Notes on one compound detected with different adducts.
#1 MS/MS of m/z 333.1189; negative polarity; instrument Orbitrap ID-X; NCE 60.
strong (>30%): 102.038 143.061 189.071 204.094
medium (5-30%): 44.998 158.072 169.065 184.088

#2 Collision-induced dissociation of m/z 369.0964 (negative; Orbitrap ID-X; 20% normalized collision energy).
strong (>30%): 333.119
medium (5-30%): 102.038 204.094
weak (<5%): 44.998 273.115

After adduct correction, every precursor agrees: 334.1262 from 333.1189 as [M-H]-, 334.1270 from 369.0964 as [M+Cl]-.
1. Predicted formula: C16H19FN4OS
2. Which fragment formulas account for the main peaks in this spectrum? from the [M-H]- precursor, 204.094 C11H11FN3-, 184.088 C11H10N3-, 169.065 C10H7N3-, 102.038 C4H8NS-
3. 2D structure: Cc1cc(C)n(-c2ccc(NC(=O)N3CCSCC3)cc2F)n1
